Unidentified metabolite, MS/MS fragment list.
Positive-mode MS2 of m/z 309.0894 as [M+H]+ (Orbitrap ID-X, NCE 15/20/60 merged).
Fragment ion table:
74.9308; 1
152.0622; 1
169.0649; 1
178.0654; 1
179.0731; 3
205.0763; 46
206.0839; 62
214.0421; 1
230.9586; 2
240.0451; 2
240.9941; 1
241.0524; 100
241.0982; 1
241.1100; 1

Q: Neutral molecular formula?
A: C17H13ClN4
Q: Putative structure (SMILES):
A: c12cc(C(c3cccc(Cl)c3)n3ccnc3)ccc1nc[nH]2
Q: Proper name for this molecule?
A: Liarozole
